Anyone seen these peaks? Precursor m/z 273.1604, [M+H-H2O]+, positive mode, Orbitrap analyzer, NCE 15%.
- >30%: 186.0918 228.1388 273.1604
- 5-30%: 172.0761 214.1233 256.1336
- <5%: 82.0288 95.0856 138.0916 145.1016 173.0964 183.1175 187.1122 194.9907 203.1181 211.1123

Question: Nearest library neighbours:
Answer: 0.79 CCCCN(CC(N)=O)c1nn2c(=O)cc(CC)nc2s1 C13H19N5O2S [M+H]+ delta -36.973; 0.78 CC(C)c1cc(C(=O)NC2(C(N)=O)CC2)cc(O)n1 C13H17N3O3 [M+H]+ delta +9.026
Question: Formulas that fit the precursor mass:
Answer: C13H23FN2O4 (-1.7 ppm), C16H22N2O3 (+2.2 ppm), C14H27O4P (-3.5 ppm); 6 CHNOPSFCl formulas within 5 ppm
Question: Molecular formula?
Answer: C16H22N2O3
Question: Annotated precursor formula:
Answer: C16H21N2O2+
Question: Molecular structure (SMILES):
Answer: CC(=CC=CC=CCc1cnco1)C(O)C(C)(C)C(N)=O
Question: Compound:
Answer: Phthoxazolin
